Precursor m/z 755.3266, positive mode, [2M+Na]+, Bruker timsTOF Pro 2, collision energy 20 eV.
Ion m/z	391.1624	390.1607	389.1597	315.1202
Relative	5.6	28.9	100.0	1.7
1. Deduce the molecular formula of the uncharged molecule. C20H22N4O3
